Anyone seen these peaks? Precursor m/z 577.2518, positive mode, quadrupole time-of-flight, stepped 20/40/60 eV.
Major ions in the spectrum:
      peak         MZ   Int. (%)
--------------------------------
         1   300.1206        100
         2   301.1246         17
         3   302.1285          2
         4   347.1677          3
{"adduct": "[2M+Na]+", "neutral_mass": "277.1314", "formula": "C15H19NO4"}
